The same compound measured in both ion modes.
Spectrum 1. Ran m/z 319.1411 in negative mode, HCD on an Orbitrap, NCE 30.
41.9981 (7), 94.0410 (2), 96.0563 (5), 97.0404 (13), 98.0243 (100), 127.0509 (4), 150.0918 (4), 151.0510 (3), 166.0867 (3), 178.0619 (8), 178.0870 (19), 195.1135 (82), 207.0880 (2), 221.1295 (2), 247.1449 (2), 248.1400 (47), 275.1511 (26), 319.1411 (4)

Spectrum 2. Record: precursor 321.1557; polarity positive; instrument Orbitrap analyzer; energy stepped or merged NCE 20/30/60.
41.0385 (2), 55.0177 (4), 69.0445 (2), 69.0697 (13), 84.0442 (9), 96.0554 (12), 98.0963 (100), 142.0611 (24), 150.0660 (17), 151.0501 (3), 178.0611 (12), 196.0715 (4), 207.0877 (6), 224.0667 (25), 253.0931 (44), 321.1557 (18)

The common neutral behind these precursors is 320.1484 from 319.1411 as [M-H]-; 320.1484 from 321.1557 as [M+H]+.
1. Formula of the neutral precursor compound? C15H20N4O4
2. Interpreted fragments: from the [M-H]- precursor, 275.1511 C14H19N4O2-, 195.1135 C10H15N2O2-, 178.0870 C10H12NO2-, 98.0243 C4H4NO2-, 97.0404 C4H5N2O-
3. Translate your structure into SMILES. C1C(C(=O)Nc2cnn(CC(=O)O)c2)CC(=O)N1C1CCCC1
